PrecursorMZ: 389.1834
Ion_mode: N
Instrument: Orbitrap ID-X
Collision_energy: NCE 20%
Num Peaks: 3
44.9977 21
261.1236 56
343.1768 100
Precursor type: [M+HCOO]-. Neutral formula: C18H24N4O3. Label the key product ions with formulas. 343.1768 C18H23N4O3-, 261.1236 C14H17N2O3-. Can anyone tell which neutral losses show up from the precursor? CH2O2 (formic acid from the adduct) to 343.1768. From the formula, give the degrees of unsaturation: 9. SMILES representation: Cc1cc(C(=O)NCC(O)c2ccnn2C)ccc1N1CCOCC1.
